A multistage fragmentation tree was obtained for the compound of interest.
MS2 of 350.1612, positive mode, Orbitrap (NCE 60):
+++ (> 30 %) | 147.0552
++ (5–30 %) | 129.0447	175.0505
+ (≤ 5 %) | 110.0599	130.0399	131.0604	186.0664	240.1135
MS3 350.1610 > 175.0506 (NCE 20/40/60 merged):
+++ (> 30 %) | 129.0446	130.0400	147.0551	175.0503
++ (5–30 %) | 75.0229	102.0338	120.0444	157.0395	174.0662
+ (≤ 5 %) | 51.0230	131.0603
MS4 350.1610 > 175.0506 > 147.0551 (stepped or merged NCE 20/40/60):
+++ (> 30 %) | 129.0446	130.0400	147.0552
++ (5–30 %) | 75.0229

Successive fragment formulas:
C19H20N5O2+ -(C10H13N3)-> C9H7N2O2+ -(CO)-> C8H7N2O+
1. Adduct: [M+H]+
2. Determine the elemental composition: C19H19N5O2
3. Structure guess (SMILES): Cc1ccc(OC2CCCN(C(=O)c3cnc4ccccc4n3)C2)nn1
